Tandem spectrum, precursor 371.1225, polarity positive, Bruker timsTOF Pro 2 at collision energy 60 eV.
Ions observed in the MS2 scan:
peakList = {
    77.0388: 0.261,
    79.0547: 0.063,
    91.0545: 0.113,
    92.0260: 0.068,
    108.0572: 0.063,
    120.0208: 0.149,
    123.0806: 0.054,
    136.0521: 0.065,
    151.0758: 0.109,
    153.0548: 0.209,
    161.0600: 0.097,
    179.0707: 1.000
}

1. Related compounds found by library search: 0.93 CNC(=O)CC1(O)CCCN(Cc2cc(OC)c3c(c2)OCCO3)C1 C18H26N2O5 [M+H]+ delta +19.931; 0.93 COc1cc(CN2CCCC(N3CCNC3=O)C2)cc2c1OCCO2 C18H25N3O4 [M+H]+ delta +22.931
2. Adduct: [M+H]+
3. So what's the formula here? C17H17F3N2O4
4. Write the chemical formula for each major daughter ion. 179.0707 C10H11O3+, 161.0600 C10H9O2+, 153.0548 C8H9O3+, 151.0758 C9H11O2+, 120.0208 C7H4O2+, 92.0260 C6H4O+, 91.0545 C7H7+, 77.0388 C6H5+
5. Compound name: N-[(8-methoxy-2,3-dihydro-1,4-benzodioxin-6-yl)methyl]-6-(2,2,2-trifluoroethoxy)pyridin-3-amine
6. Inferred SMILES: COc1cc(CNc2ccc(OCC(F)(F)F)nc2)cc2c1OCCO2
